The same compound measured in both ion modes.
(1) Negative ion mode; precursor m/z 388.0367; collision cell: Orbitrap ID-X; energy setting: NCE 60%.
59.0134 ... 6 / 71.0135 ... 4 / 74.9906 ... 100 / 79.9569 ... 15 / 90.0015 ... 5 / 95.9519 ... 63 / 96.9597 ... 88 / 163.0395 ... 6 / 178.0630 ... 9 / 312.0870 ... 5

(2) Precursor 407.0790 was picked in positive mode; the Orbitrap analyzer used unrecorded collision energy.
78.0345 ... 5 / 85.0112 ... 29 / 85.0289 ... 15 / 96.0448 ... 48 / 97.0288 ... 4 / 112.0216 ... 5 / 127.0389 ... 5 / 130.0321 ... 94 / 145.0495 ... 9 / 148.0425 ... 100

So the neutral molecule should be 389.0440 from 388.0367 as [M-H]-, 389.0452 from 407.0790 as [M+NH4]+.
FORMULA: C11H19NO10S2
FRAGMENTS: from the [M-H]- precursor, 96.9597 HO4S-; 95.9519 O4S-; 79.9569 O3S-; 74.9906 C2H3OS-; 59.0134 C2H3O2-
CLASS: Organooxygen compounds
NP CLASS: Amino acids and Peptides > Amino acid glycosides
SMILES: C=CC(O)CC(=NOS(=O)(=O)O)SC1OC(CO)C(O)C(O)C1O
